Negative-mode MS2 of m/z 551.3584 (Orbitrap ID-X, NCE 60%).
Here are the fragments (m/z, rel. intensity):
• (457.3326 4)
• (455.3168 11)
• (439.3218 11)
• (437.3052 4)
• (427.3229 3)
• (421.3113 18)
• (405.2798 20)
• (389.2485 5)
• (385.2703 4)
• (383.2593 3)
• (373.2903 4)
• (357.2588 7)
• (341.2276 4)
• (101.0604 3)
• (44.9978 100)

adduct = [M+HCOO]-
neutral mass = 506.3607
precursor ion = C31H51O8-
fragments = 457.3326 C29H45O4-; 455.3168 C29H43O4-; 439.3218 C29H43O3-; 437.3052 C29H41O3-; 421.3113 C29H41O2-; 405.2798 C28H37O2-; 101.0604 C5H9O2-
formula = C30H50O6
rdbe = 6
class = Lipids and lipid-like molecules > Prenol lipids
np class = Terpenoids > Triterpenoids
groups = alcohol
smiles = CC1(C)CC2C3=CCC4C5(C)CCC(O)C(C)(CO)C5CCC4(C)C3(C)CC(O)C2(CO)C(O)C1O
reported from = Gymnema sylvestre, Camellia sasanqua and 4 more
